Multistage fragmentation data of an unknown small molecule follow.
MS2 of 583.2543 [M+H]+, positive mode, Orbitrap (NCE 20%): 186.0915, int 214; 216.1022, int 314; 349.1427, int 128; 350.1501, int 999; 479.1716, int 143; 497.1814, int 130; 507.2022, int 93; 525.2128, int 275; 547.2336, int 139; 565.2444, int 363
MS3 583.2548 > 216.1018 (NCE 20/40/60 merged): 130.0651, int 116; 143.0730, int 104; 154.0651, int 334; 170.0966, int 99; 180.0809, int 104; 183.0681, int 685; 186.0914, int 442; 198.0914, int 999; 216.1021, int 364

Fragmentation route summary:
C33H35N4O6+ -(C20H21N3O4)-> C13H14NO2+
formula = C33H34N4O6
name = Okaramine D
smiles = COC1C2(O)C(=O)N3C=CC(C)(C)c4[nH]c5ccccc5c4C=C3C(=O)N2C23C(CO)C(C)(C)N2c2ccccc2C13O
reported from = Penicillium simplicissimum
